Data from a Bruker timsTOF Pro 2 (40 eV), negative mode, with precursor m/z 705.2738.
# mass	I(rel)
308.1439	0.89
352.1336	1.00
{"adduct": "[2M-H]-", "formula": "C16H23N3O4S", "smiles": "Cn1nc2c(c1S(=O)(=O)N1CC(C(=O)O)C(C3CC3)C1)CCCC2"}
